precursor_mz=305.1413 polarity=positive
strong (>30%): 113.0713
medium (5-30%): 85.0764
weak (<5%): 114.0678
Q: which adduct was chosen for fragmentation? [M+H]+
neutral_monoisotopic_mass: 304.1336
Best-fit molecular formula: C15H17FN4O2
Major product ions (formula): 113.0713 C5H9N2O+; 85.0764 C4H9N2+
Structure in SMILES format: Cc1cc(F)ccc1Cc1noc(CN2CCNC(=O)C2)n1
Instrument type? Bruker timsTOF Pro 2
Energy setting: 20 eV
CCS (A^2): 233.9
